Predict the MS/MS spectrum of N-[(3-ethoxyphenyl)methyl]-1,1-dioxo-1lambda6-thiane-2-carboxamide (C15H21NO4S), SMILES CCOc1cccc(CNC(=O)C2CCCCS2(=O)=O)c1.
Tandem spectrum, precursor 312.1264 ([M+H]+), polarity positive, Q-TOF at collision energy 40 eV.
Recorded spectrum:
77.0389 (9), 79.0547 (14), 91.0548 (20), 105.0706 (3), 107.0496 (52), 107.0859 (2), 135.0808 (100)
Collision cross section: 174.4
